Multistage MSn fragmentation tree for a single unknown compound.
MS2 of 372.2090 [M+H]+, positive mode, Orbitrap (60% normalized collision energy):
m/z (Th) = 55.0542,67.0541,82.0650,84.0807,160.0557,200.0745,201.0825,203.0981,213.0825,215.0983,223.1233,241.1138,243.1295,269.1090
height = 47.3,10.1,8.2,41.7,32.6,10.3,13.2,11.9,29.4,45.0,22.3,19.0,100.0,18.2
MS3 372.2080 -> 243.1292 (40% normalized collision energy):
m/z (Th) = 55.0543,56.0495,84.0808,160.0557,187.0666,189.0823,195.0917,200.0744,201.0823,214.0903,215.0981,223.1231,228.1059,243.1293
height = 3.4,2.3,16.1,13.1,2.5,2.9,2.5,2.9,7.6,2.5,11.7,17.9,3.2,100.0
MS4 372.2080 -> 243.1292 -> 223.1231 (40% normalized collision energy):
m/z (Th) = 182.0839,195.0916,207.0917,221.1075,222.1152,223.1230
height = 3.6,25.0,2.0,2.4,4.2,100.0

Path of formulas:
C21H27FN3O2+ -(C6H11NO2)-> C15H16FN2+ -(FH)-> C15H15N2+
1. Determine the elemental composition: C21H26FN3O2
2. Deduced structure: COCc1cc(N2CCCC(C(=O)NCC3CC3)C2)c2cc(F)ccc2n1
